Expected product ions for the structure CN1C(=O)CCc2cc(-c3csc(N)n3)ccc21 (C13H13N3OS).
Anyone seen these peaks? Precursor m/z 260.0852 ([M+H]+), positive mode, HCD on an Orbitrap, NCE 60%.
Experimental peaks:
	43.029[26]
	55.018[100] C3H3O+
	132.081[33] C9H10N+
	142.065[55] C10H8N+
	146.096[40]
	149.029[23]
	162.037[99]
	163.045[48]
	164.053[35]
	174.091[78]
	176.053[42]
	177.048[26] C9H9N2S+
	185.083[32]
	192.048[34]
	204.059[37] C10H10N3S+
	205.067[24] C10H11N3S+
